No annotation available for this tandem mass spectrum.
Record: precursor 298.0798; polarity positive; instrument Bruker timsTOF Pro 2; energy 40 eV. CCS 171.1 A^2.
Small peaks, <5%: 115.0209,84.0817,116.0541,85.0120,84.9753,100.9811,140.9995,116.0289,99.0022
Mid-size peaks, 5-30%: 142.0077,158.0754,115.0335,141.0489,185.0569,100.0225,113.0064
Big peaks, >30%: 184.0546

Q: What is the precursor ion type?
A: [M+H]+
Q: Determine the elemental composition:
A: C11H15N5OS2
Q: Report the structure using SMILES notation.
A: CCc1nnsc1C(=O)Nc1nnc(CC(C)C)s1
